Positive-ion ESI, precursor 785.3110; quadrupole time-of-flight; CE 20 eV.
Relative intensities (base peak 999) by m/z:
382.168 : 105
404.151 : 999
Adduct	[2M+Na]+
Formula	C20H20FN5O2
Precursor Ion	C40H40F2N10NaO4+
